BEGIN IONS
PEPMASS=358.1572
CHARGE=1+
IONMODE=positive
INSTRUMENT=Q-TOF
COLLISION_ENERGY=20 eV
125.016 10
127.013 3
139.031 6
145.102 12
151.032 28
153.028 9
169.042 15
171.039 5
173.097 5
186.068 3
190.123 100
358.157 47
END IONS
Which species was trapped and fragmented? [M+H]+
Assign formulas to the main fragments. 190.123 C12H16NO+; 173.097 C12H13O+; 169.042 C9H10ClO+; 151.032 C9H8Cl+; 145.102 C11H13+; 139.031 C8H8Cl+; 125.016 C7H6Cl+
Which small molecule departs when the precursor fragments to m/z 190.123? C9H9ClO
Telltale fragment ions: 125.016 = chlorobenzyl
Composition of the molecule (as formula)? C21H24ClNO2
IHD? 10
Structural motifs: amide; alcohol; benzene ring; aryl chloride
Candidate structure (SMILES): O=C(NC(CCO)c1ccc(Cl)cc1)C1C2C3CC4C5C3CC2C5C41
